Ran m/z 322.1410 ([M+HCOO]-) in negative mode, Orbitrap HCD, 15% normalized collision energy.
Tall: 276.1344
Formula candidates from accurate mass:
C14H19N3O3 (+0.6 ppm), C11H20FN3O4 (-3.6 ppm), C8H20N7O2P (+4.3 ppm); 5 CHNOPSFCl formulas within 5 ppm
Formula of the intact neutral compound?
C14H19N3O3
Annotated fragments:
276.1344 C14H18N3O3-
Which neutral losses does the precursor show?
CH2O2 (formic acid from the adduct) to 276.1344
What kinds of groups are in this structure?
amide; alcohol; benzene ring; imidazole
Write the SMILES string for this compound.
CC(O)C(=O)NC(C)(CO)Cn1cnc2ccccc21
